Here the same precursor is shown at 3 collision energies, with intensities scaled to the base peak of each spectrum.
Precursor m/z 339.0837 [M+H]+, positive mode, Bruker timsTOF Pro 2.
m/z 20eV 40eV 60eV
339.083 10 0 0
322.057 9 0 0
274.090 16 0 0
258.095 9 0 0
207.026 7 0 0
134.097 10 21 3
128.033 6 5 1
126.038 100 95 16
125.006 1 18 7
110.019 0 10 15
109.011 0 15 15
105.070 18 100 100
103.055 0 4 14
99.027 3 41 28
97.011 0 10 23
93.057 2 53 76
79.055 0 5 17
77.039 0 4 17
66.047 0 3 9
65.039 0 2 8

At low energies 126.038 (C6H8NS+) dominates the spectrum; 105.070 (C8H9+) does so at high energies.
- Annotate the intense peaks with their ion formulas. 134.097 C9H12N+; 126.038 C6H8NS+; 110.019 C6H6S+; 109.011 C6H5S+; 105.070 C8H9+; 103.055 C8H7+; 99.027 C5H7S+; 97.011 C5H5S+
- Formula: C15H18N2O3S2
- Suggested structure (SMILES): Cc1ccc(CC(=O)NCCc2ccc(S(N)(=O)=O)s2)cc1
